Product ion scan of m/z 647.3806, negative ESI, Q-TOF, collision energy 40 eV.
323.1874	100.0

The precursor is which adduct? [2M-H]-
Which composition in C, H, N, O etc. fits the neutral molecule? C19H24N4O
Determine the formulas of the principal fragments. 323.1874 C19H23N4O-
